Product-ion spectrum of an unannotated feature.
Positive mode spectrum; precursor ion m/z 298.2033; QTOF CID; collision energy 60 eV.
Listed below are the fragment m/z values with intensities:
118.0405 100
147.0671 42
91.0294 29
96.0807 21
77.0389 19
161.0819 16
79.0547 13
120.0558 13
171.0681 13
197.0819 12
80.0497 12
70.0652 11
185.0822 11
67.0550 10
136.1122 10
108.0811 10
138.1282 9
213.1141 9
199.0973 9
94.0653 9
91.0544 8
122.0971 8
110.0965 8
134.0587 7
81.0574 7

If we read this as [M+H]+, the neutral should be 298.2033 - 1.0073 = 297.1960 Da.
Mass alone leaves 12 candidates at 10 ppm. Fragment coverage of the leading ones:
C14H24FN5O -1.6 ppm, 52%
C17H23N5 +2.3 ppm, 100%
C16H28ClN3 -3.9 ppm, 43%
C16H27NO4 +6.8 ppm, 63%
C14H27N5S -9.1 ppm, 49%
Alternative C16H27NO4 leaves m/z 91.0294 unexplained; C17H23N5 annotates it as C5H3N2+.
Fragment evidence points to C17H23N5; deviation +2.3 ppm, 9 rings plus double bonds.
Major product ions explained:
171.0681 C9H7N4+, loss of C8H17N
161.0819 C8H9N4+, loss of C9H15N
147.0671 C7H7N4+, loss of C10H17N
120.0558 C6H6N3+, loss of C11H18N2
118.0405 C6H4N3+, loss of C11H20N2
96.0807 C6H10N+, loss of C11H14N4
91.0294 C5H3N2+, loss of C12H21N3
79.0547 C6H7+, loss of C11H17N5
77.0389 C6H5+, loss of C11H19N5
Interpreted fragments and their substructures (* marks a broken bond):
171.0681 *CCN(C*)c1ccc(C#N)c(N)n1
120.0558 *c1ccc(C#N)c(N)n1
118.0405 *c1ccc(C#N)c(N)n1
96.0807 *CCCN(*)C1CC1
These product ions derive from N#Cc1ccc(N2CCC3C(CCCN3C3CC3)C2)nc1N, molecular formula C17H23N5.
